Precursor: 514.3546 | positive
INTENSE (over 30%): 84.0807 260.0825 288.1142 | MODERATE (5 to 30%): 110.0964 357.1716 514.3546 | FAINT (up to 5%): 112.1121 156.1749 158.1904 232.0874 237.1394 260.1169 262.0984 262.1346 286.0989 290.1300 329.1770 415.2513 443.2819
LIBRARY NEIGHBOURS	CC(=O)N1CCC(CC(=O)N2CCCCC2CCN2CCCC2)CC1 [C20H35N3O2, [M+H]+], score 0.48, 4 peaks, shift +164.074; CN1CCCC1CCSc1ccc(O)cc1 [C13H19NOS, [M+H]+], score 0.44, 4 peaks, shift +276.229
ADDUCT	[M+H]+
CANDIDATE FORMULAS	C32H43N5O (+1.1 ppm), C24H53ClN3O4P (+2.1 ppm), C24H47F4N5S (-2.9 ppm); 37 CHNOPSFCl formulas within 5 ppm
FORMULA	C32H43N5O
SMILES	CC(C)CCN(CCC(C)C)C(=O)c1ccc2nc(-c3ccc(C#N)cc3)c(CCCN3CCCC3)n2c1
INSTRUMENT	Orbitrap ID-X
COLLISION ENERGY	45% (normalized)
